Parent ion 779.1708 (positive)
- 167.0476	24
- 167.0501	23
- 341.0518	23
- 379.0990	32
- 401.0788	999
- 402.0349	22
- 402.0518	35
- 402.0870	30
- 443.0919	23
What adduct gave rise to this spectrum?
[2M+Na]+
What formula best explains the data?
C17H18N2O6S
Candidate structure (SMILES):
COc1ccccc1N(C)S(=O)(=O)c1ccc(C(=O)OCC(N)=O)cc1
Instrument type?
Bruker timsTOF Pro 2
Collision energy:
stepped 20/40/60 eV
